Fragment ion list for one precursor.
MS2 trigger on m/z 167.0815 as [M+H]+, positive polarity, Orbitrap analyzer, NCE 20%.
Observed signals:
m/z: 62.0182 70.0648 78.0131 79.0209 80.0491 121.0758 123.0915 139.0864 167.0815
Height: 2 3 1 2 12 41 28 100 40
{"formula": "C8H10N2O2", "smiles": "Cc1nc(C)c(C(=O)O)nc1C"}
